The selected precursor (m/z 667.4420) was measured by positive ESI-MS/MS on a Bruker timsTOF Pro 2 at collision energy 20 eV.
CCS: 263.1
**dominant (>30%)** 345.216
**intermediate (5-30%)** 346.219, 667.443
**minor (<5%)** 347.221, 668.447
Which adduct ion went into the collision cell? [2M+Na]+. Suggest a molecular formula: C18H30N2O3. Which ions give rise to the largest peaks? 345.216 C18H30N2NaO3+.
